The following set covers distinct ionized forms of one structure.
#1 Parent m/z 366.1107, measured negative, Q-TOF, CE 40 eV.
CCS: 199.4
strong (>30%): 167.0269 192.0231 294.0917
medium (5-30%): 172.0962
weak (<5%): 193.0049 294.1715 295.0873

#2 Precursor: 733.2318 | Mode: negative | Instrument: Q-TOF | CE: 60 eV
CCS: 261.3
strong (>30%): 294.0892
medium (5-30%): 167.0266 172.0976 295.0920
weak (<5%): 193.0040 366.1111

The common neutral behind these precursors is 367.1180 from 366.1107 as [M-H]-; 367.1195 from 733.2318 as [2M-H]-.
MolecularFormula: C18H22ClNO5
What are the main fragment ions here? from the [2M-H]- precursor, 294.0892 C15H17ClNO3-, 172.0976 C8H14NO3-, 167.0266 C9H8ClO-
Please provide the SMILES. O=C(O)CCN(C(=O)C1COc2ccc(Cl)cc2C1)C1CCOCC1
